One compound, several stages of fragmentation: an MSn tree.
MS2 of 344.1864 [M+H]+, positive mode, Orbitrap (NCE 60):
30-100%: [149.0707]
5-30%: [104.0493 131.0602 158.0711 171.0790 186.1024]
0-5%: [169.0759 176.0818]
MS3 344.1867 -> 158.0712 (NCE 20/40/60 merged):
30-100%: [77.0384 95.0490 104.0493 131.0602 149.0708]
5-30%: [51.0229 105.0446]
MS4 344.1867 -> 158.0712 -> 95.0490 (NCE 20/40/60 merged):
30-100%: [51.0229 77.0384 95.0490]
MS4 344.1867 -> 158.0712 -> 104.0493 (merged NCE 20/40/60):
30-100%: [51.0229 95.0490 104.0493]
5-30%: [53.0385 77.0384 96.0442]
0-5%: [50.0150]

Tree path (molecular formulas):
C21H22N5+ -(C12H14N2)-> C9H8N3+ -(C2H2N2)-> C7H6N+
{"formula": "C21H21N5", "smiles": "Cc1cc(C)c(C#N)c(N2CC(n3c(C4CC4)nc4ccccc43)C2)n1", "name": "2-[3-(2-cyclopropyl-1H-1,3-benzodiazol-1-yl)azetidin-1-yl]-4,6-dimethylpyridine-3-carbonitrile"}
